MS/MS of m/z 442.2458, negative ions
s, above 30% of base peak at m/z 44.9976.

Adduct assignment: [M+HCOO]-. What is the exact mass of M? 397.2478. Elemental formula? C22H31N5O2. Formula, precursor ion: C23H32N5O4-. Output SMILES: O(C)c1ccc(CNC(=O)CCC2CCN(c3cc(NCC)ncn3)CC2)cc1. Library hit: 3-{1-[6-(ETHYLAMINO)PYRIMIDIN-4-YL]PIPERIDIN-4-YL}-N-[(4-METHOXYPHENYL)METHYL]PROPANAMIDE. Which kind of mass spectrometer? Orbitrap ID-X. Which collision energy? 60% (normalized).
